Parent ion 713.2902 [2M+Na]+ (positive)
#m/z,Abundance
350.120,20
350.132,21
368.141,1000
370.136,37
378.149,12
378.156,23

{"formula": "C18H23N3O2S", "instrument": "Bruker timsTOF Pro 2", "collision_energy": "60 eV", "ccs": "267.1"}
